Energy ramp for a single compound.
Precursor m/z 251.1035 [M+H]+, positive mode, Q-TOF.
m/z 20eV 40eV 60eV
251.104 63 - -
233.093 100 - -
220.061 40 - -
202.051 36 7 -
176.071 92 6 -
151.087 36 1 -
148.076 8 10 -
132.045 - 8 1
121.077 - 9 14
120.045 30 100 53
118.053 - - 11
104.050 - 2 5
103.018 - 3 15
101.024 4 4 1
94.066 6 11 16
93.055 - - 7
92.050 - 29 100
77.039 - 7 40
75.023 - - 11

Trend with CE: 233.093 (C12H13N2O3+) dominant early, 92.050 (C6H6N+) dominant late.
- Molecular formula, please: C12H14N2O4
- What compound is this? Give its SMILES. CNC(=O)c1ccc(NC(=O)CCC(=O)O)cc1
